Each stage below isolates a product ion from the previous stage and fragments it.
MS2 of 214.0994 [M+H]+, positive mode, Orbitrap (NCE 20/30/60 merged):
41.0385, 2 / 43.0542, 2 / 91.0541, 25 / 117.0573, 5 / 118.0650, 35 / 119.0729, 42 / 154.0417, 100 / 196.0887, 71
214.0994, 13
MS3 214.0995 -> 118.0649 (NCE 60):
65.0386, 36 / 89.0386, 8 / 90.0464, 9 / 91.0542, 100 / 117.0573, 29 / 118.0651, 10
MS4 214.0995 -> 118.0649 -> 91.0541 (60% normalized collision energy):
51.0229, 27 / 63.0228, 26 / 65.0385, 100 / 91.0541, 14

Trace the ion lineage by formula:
C11H17ClNO+ -(C3H9ClO)-> C8H8N+ -(CHN)-> C7H7+
{"formula": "C11H16ClNO", "name": "Clorprenaline", "smiles": "CC(C)NCC(O)c1ccccc1Cl"}
